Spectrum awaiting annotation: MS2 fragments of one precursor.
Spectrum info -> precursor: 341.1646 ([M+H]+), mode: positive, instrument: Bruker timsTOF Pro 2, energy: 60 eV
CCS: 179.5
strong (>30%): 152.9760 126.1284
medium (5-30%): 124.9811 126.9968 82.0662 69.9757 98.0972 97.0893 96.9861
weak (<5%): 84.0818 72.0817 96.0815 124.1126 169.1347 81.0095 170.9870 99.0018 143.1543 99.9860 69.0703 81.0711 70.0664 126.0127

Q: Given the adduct [M+H]+, what is the neutral mass? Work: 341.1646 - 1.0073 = 340.1573 Da.
How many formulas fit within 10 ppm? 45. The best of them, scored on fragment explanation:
C15H24N4O3S +1.2 ppm, 86%
C14H26ClFN2O4 +2.4 ppm, 83%
C13H26FN2O5P +2.9 ppm, 68%
Equal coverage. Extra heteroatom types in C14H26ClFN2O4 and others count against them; C15H24N4O3S stands (+1.2 ppm, RDBE 6).
Formulas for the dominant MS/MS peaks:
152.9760 C5HN2O2S+, loss of C10H24N2O
126.9968 C4H3N2OS+, loss of C11H22N2O2
126.1284 C8H16N+, loss of C7H9N3O3S
124.9811 C4HN2OS+, loss of C11H24N2O2
98.0972 C6H12N+, loss of C9H13N3O3S
97.0893 C6H11N+, loss of C9H14N3O3S
96.9861 C3HN2S+, loss of C12H24N2O3
84.0818 C5H10N+, loss of C10H15N3O3S; tetrahydropyridinium (piperidine type)
82.0662 C5H8N+, loss of C10H17N3O3S
Substructures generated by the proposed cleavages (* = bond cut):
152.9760 *C(=O)Nc1scnc1C(*)=O
126.1284 *CC1CCN(CC)CC1
96.9861 *Nc1scnc1*
82.0662 *C1CCN(*)CC1
Our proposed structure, CCOC(=O)Nc1scnc1C(=O)NCC1CCN(CC)CC1, matches the formula C15H24N4O3S.
